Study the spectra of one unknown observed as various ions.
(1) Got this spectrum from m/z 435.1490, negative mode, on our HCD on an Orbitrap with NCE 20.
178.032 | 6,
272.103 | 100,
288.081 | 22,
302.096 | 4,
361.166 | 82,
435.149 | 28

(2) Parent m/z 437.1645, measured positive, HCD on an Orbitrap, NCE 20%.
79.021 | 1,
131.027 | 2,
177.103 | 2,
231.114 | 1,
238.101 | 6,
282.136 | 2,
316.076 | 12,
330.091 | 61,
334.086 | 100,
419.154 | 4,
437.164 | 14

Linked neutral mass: 436.1563 from 435.1490 as [M-H]-; 436.1572 from 437.1645 as [M+H]+
- Best-fit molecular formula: C23H24N4O3S
- Major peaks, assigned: from the [M-H]- precursor, 302.096 C15H16N3O2S-, 288.081 C14H14N3O2S-
- Tentative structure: Cc1ccc(NC(=O)c2cnc(SCC(=O)NCc3ccccc3)n(C)c2=O)cc1C
